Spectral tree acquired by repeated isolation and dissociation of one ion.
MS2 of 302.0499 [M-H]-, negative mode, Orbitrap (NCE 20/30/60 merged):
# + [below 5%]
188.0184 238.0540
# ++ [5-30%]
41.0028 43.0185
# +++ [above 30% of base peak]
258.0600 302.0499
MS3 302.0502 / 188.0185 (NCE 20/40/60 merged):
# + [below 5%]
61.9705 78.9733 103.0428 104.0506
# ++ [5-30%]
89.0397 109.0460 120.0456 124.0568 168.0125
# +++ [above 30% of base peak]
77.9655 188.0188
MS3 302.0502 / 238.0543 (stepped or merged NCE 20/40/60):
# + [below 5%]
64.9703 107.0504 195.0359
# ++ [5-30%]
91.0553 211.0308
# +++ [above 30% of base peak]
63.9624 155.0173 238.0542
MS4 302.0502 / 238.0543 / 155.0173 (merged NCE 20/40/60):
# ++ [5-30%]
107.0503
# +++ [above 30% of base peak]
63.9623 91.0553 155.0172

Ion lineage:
C12H13FNO5S-, minus C5H6O3 gives C7H7FNO2S-
C12H13FNO5S-, minus CHFO2 gives C11H12NO3S-, minus C4H5NO gives C7H7O2S-
- Formula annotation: C12H14FNO5S
- Structure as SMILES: Cc1cccc(S(=O)(=O)N2CCOC(C(=O)O)C2)c1F
